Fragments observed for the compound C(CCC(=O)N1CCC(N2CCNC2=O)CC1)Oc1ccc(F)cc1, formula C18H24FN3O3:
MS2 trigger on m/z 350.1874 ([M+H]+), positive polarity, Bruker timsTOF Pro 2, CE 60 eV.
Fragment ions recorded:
80.0495;0.121 [C5H6N+] 82.0655;0.129 [C5H8N+] 84.0811;0.487 [C5H10N+] 87.0553;0.136 [C3H7N2O+] 98.0604;0.208 [C5H8NO+] 125.0402;0.107 [C7H6FO+] 125.0716;1.000 153.1032;0.155
CCS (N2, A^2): 182.0
